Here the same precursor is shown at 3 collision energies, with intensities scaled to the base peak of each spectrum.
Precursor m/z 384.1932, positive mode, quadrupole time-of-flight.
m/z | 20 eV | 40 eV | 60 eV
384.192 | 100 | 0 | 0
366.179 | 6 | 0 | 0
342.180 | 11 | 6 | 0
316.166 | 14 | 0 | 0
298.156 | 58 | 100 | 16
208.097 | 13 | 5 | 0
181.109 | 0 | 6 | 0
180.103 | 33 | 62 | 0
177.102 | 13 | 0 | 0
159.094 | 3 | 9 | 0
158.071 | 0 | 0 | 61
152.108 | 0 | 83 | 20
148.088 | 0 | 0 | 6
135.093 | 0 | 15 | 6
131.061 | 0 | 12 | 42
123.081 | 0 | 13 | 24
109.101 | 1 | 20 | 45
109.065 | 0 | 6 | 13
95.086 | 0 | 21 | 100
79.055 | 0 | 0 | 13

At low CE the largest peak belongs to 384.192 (C21H26N3O4+); by high CE, 95.086 (C7H11+) is largest.
{"adduct": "[M+H]+", "fragments": "342.180 C19H24N3O3+; 316.166 C17H22N3O3+; 298.156 C17H20N3O2+; 208.097 C11H14NO3+; 180.103 C10H14NO2+; 177.102 C10H13N2O+; 158.071 C9H8N3+; 152.108 C9H14NO+", "formula": "C21H25N3O4", "smiles": "CC1CC(=O)Nc2ccccc2N1C(=O)CN1C(=O)CC2(CCCCC2)C1=O"}
